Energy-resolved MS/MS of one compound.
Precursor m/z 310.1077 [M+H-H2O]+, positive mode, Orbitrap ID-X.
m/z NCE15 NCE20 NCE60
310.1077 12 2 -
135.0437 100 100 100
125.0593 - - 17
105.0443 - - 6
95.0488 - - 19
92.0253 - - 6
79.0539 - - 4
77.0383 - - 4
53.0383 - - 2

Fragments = 135.0437 C8H7O2+; 95.0488 C6H7O+
Formula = C18H17NO5
Smiles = COc1ccc(C(=O)NCC(O)(c2ccoc2)c2ccco2)cc1
